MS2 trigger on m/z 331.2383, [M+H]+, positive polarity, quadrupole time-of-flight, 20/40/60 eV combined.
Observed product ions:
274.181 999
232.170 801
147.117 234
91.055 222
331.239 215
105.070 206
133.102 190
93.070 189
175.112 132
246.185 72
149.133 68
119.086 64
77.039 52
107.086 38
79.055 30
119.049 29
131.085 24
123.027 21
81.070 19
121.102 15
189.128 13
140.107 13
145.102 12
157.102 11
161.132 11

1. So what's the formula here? C20H30N2O2
2. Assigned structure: C12(CC(=O)NC3CC3)CC3CC(C1)CC(CC(=O)NC1CC1)(C3)C2
